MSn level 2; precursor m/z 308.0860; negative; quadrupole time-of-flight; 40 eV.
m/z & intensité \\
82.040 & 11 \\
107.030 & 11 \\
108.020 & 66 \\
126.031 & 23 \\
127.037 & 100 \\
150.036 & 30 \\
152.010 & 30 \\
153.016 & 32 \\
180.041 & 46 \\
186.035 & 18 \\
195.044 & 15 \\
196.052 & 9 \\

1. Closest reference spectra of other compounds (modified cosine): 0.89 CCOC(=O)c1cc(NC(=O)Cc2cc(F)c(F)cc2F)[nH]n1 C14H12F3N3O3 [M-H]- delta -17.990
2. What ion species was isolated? [M-H]-
3. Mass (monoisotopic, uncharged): 309.0925
4. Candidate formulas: C14H13F2N3O3 (+2.5 ppm), C8H14F2N7O2P (+5.9 ppm), C9H13F6N3O2 (+6.7 ppm), C14H16ClF4N (+8.2 ppm); 48 CHNOPSFCl formulas within 10 ppm
5. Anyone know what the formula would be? C14H13F2N3O3
6. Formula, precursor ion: C14H12F2N3O3-
7. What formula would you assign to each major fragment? 180.041 C7H6N3O3-; 153.016 C8H3F2O-; 152.010 C5H2N3O3-; 150.036 C8H5FNO-; 127.037 C7H5F2-; 126.031 C4H4N3O2-; 108.020 C4H2N3O-; 107.030 C7H4F-
8. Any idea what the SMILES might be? CCOC(=O)c1cc(NC(=O)Cc2cccc(F)c2F)[nH]n1
